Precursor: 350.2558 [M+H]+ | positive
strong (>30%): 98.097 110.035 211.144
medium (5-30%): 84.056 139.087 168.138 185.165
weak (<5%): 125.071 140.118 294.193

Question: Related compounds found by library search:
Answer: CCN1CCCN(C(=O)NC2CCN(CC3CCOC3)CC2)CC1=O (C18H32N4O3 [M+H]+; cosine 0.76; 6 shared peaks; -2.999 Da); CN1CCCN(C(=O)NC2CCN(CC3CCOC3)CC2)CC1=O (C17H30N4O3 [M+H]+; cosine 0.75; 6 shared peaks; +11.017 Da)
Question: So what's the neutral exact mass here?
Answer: 349.2478
Question: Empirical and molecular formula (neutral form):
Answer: C18H31N5O2
Question: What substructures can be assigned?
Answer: tertiary amine; urea; piperidine; pyrazole
Question: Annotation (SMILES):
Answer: CC(C)(C)n1nccc1NC(=O)NC1CCN(CC2CCOC2)CC1
Question: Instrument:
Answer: Bruker timsTOF Pro 2
Question: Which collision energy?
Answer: 40 eV
Question: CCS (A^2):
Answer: 190.4
